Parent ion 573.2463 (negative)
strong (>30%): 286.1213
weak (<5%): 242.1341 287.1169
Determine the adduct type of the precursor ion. [2M-H]-. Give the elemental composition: C15H17N3O3. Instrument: Bruker timsTOF Pro 2. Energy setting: 20 eV. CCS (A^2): 233.7.
